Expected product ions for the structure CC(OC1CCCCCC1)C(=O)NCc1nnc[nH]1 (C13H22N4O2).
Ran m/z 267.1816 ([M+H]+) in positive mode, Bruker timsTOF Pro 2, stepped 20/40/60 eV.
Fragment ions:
short (below 5%): 70.0410 [C2H4N3+]	153.0777 [C6H9N4O+]. medium (5-30%): 97.1020 [C7H13+]	109.0516 [C4H5N4+]. tall (above 30% of base peak): 82.0405 [C3H4N3+]	99.0671 [C3H7N4+]	171.0883 [C6H11N4O2+].
CCS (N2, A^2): 169.3
